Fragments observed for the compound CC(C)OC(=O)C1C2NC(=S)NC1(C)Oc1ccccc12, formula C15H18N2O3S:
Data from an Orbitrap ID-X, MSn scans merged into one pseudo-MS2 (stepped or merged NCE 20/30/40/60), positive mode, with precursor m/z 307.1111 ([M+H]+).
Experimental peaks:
intense: m/z 115.0541 [C9H7+], 143.0490 [C10H7O+], 145.0646 [C10H9O+], 171.0439 [C11H7O2+], 189.0545 [C11H9O3+], 265.0642 [C12H13N2O3S+]
moderate: m/z 63.0229 [C5H3+], 65.0385 [C5H5+], 89.0384 [C7H5+], 91.0541 [C7H7+], 231.1014 [C14H15O3+], 307.1108 [C15H19N2O3S+]
